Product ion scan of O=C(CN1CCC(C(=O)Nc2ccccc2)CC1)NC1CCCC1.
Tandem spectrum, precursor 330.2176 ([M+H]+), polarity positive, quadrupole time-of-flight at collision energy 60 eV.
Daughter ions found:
abundant: 96.082 [C6H10N+]	174.092 [C11H12NO+]	120.045 [C7H6NO+]	92.051 [C6H6N+]
less abundant: 188.108 [C12H14NO+]	132.045 [C8H6NO+]	94.066 [C6H8N+]	106.066 [C7H8N+]	217.135 [C13H17N2O+]	124.077 [C7H10NO+]	77.040 [C6H5+]	95.073 [C6H9N+]	120.081 [C8H10N+]	146.061 [C9H8NO+]	146.097 [C10H12N+]	118.066 [C8H8N+]
